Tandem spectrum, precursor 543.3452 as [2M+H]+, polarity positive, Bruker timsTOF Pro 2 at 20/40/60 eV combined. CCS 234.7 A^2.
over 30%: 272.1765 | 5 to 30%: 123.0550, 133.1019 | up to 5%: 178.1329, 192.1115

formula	C16H21N3O
groups	amide; benzene ring; pyrazole
smiles	CCc1ccc(CCNC(=O)c2cc(C)n(C)n2)cc1
